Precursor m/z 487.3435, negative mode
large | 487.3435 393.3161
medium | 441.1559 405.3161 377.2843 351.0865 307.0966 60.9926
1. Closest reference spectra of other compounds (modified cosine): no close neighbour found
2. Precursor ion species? [M-H]-
3. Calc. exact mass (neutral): 488.3502
4. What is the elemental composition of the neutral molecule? C30H48O5
5. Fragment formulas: 405.3161 C29H41O-, 393.3161 C28H41O-, 377.2843 C27H37O-
6. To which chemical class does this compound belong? Lipids and lipid-like molecules / Prenol lipids
7. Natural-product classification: Terpenoids / Triterpenoids
8. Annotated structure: O=C(O)C12CCC(C)(C)CC1C1=CCC3C4(C)CCC(O)C(C)(CO)C4CCC3(C)C1(C)CC2O
9. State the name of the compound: Caulophyllogenin
10. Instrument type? Orbitrap ID-X, MSn scans merged into one pseudo-MS2
11. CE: NCE 20/40/60 merged
